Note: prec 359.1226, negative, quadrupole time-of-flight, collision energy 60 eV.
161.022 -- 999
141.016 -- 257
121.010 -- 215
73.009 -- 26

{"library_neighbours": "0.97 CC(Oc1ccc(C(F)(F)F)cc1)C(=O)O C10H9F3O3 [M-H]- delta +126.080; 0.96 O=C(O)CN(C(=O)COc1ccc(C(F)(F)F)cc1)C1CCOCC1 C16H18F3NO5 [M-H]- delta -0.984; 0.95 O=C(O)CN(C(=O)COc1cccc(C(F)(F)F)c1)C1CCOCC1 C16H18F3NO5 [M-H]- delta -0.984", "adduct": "[M-H]-", "formula": "C16H19F3N2O4", "smiles": "O=C(CN1CCCC1C(=O)O)NCCOc1ccc(C(F)(F)F)cc1"}
